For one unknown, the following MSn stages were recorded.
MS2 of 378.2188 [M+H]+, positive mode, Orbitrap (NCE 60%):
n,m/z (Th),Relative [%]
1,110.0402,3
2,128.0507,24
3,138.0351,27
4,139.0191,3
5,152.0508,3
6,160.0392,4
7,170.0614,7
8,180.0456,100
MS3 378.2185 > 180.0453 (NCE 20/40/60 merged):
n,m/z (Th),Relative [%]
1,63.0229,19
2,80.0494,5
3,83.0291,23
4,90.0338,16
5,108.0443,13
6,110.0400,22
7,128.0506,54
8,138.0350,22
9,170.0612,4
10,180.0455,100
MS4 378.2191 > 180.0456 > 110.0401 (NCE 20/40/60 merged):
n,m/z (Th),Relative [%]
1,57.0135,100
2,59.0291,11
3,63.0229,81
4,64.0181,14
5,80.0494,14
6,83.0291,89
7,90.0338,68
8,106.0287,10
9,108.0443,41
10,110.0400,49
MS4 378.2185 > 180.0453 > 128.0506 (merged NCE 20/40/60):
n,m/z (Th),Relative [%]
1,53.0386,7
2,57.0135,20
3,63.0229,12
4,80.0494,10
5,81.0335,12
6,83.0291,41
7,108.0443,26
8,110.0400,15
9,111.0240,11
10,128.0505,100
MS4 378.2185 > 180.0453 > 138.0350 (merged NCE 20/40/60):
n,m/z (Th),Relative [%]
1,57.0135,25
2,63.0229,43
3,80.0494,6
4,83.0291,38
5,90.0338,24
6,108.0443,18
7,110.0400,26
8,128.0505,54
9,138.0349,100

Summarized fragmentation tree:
C20H29FN3O3+ -(C11H22N2O)-> C9H7FNO2+ -(C3H2O2)-> C6H5FN+
C20H29FN3O3+ -(C11H22N2O)-> C9H7FNO2+ -(C3O)-> C6H7FNO+
C20H29FN3O3+ -(C11H22N2O)-> C9H7FNO2+ -(C2H2O)-> C7H5FNO+
Write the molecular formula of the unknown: C20H28FN3O3. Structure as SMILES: CC(=O)Nc1cc(C(=O)N2CCC(CCN3CCOCC3)CC2)ccc1F.
